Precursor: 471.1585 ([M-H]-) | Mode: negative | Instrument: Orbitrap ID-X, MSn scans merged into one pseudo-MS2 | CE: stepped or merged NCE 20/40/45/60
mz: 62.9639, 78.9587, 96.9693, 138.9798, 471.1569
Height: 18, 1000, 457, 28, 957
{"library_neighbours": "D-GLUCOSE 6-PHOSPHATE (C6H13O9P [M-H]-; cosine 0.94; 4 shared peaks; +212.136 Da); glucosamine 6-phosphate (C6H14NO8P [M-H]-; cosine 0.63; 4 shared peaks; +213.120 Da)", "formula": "C22H30FO8P", "fragments": "96.9693 H2O4P-, 78.9587 O3P-", "diagnostic_ions": "96.9693 = dihydrogen phosphate; 78.9587 = metaphosphate", "class": "Pregnane steroids", "smiles": "FC12C(O)CC3(C)C(CC(C)C3(O)C(=O)COP(=O)(O)O)C1CCC1=CC(=O)C=CC12C", "name": "dexamethasone phosphate"}
